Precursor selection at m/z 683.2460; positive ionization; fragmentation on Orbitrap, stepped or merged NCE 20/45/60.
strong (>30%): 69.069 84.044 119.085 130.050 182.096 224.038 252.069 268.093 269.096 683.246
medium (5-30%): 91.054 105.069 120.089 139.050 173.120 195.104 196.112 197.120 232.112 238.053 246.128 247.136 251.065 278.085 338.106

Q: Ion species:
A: [M+H]+
Q: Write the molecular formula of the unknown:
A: C35H42N2O8S2
Q: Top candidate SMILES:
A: CCN1C(=CC=CC=CC=CC2=[N+](CCCCCC(=O)O)c3ccc(S(=O)(=O)O)cc3C2(C)C)C(C)(C)c2cc(S(=O)(=O)[O-])ccc21
